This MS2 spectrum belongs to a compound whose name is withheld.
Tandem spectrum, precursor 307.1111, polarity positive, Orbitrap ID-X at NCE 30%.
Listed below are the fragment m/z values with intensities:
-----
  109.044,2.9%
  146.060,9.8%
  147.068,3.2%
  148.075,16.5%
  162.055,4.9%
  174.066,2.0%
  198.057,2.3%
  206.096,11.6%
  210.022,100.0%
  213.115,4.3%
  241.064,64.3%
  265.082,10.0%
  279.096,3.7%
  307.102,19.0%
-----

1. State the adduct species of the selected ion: [M+H]+
2. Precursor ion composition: C15H19N2O3S+
3. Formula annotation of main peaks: 241.064 C10H13N2O3S+, 210.022 C9H8NO3S+, 148.075 C9H10NO+
4. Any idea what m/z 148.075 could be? C9H10NO+
5. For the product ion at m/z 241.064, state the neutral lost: C5H6
6. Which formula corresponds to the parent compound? C15H18N2O3S
7. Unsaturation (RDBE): 8
8. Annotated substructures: amide; sulfonamide; benzene ring
9. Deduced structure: CNS(=O)(=O)c1ccc(NC(=O)C2CC3C=CC2C3)cc1
